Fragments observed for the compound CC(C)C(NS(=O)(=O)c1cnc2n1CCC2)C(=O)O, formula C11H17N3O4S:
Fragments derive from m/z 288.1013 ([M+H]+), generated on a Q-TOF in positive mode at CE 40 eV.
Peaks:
68.050	15	C4H6N+
71.074	4	C4H9N+
72.082	2	C4H10N+
80.050	6	C5H6N+
95.061	59	C5H7N2+
100.022	2
107.061	42	C6H7N2+
109.077	3	C6H9N2+
111.056	5
115.033	4	C4H7N2S+
123.056	48
127.033	11	C5H7N2S+
155.028	52	C6H7N2OS+
161.108	9
171.023	100	C6H7N2O2S+
173.038	3	C6H9N2O2S+
178.134	4
189.033	9
242.096	5	C10H16N3O2S+
CCS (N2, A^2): 163.6
